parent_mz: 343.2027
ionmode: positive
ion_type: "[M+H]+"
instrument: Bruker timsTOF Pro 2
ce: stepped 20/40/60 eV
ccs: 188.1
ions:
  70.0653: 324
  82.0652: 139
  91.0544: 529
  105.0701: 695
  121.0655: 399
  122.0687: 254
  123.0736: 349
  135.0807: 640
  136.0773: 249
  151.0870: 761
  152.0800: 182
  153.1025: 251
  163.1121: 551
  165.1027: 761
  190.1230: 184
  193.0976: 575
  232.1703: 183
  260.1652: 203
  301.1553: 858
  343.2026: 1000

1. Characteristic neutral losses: C3H6 (propene) to 301.1553
2. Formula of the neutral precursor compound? C20H26N2O3
3. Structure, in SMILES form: Cc1ccc(C(C)C)c(OCC(=O)N2CCCC2c2cc(C)on2)c1
